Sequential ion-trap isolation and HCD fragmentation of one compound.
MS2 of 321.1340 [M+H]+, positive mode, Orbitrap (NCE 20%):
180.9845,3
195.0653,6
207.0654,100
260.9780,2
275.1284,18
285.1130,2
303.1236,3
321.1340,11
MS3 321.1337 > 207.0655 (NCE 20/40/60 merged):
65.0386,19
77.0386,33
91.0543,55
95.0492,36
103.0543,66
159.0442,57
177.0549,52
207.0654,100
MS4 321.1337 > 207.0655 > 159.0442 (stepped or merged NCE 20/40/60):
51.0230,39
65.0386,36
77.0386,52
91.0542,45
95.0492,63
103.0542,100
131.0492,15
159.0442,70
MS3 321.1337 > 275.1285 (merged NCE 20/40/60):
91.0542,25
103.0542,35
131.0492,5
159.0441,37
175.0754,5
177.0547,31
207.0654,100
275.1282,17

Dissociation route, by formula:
C17H21O6+ -(C6H10O2)-> C11H11O4+ -(CH4O2)-> C10H7O2+
C17H21O6+ -(CH2O2)-> C16H19O4+
Question: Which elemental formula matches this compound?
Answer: C17H20O6
Question: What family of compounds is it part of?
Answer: Organoheterocyclic compounds > Isocoumarans > Isobenzofuranones
Question: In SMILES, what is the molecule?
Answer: COc1c(C)c2c(c(O)c1CC=C(C)CCC(=O)O)C(=O)OC2
Question: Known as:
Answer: mycophenolic acid
Question: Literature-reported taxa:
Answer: Penicillium griseofulvum, Penicillium brevicompactum, among others
